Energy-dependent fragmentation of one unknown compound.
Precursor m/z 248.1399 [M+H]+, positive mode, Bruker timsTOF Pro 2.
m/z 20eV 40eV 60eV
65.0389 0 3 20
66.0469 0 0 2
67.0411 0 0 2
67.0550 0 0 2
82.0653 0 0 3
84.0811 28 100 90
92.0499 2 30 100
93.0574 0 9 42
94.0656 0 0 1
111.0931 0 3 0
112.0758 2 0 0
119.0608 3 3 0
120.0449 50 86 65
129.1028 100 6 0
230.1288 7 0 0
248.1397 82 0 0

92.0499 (C6H6N+) becomes the base peak at high energy, while 129.1028 (C6H13N2O+) holds that role at low energy.
Q: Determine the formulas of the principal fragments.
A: 129.1028 C6H13N2O+; 120.0449 C7H6NO+; 93.0574 C6H7N+; 92.0499 C6H6N+; 84.0811 C5H10N+; 65.0389 C5H5+
Q: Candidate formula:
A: C13H17N3O2
Q: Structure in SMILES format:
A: O=C(Cc1cccnc1)NC1CCCCNC1=O
